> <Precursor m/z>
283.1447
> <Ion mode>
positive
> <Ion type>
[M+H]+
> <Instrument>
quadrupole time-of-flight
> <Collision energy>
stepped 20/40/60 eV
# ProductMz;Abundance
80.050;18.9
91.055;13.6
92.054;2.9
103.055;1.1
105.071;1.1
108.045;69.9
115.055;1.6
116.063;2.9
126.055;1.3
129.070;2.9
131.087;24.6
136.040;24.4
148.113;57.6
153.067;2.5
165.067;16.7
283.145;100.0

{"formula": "C17H18N2O2", "precursor_ion": "C17H19N2O2+", "smiles": "Cc1ccc(O)c(C(=O)N2CCC(c3ccccc3)C2)n1"}
